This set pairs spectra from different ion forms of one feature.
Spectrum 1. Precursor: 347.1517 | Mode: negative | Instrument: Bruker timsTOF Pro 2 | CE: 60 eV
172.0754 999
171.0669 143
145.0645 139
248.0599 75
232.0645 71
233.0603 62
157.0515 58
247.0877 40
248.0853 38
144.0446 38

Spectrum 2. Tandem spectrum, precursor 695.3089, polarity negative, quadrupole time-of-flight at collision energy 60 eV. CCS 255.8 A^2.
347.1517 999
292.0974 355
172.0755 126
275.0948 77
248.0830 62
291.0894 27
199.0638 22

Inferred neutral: 348.1590 from 347.1517 as [M-H]-; 348.1581 from 695.3089 as [2M-H]-
Q: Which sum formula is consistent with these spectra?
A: C20H20N4O2
Q: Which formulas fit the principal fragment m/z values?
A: from the [M-H]- precursor, 233.0603 C16H9O2-, 172.0754 C11H10NO-, 171.0669 C9H7N4-, 157.0515 C8H5N4-, 145.0645 C10H9O-
Q: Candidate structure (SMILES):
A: Cc1n[nH]c(-c2ccccc2NC(=O)c2ccc(OCC3CC3)cc2)n1
